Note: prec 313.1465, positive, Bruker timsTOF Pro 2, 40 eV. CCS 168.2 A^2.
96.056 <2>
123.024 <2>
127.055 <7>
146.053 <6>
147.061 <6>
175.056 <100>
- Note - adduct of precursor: [M+H]+
- Candidate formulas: C17H17FN4O (+1.9 ppm), C9H24N6O2S2 (-3.2 ppm), C20H16N4 (+5.5 ppm), C12H17F5N4 (+6.0 ppm); 36 CHNOPSFCl formulas within 10 ppm
- Elemental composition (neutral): C17H17FN4O
- What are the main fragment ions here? 175.056 C11H8FO+; 147.061 C10H8F+; 146.053 C10H7F+
- Total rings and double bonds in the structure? 11
- Output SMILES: Fc1ccccc1-c1ccc(CNC2CCc3ncnn3C2)o1
